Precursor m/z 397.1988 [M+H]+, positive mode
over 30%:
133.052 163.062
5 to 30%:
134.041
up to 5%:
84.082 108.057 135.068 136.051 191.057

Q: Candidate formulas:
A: C13H29F4N4O3P (+0.5 ppm), C20H24N6O3 (+1.4 ppm), C17H30F6OS (-1.6 ppm), C15H25ClN10O (+3.5 ppm), C17H28N6O3S (-7.2 ppm); 86 CHNOPSFCl formulas within 10 ppm
Q: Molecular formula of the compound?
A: C20H24N6O3
Q: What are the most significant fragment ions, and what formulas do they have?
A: 163.062 C7H7N4O+, 133.052 C6H5N4+
Q: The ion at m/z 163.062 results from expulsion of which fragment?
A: C13H18N2O2
Q: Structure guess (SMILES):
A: COc1cccc(NC2CCN(C(=O)Cn3cnc4c(cnn4C)c3=O)CC2)c1
Q: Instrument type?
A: Bruker timsTOF Pro 2
Q: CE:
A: 60 eV
Q: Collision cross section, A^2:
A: 190.2
